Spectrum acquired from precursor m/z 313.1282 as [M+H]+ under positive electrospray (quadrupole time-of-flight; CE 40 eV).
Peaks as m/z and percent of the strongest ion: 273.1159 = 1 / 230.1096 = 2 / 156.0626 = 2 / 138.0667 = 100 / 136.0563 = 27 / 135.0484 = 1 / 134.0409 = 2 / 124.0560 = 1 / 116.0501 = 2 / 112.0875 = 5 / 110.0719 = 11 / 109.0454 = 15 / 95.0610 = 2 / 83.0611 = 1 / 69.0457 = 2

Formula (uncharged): C14H15F3N4O
Identify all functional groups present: urea, benzene ring, pyrazole, aryl fluoride
Write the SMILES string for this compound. Cc1cc(NC(=O)NCC(F)(F)c2cccc(F)c2)nn1C
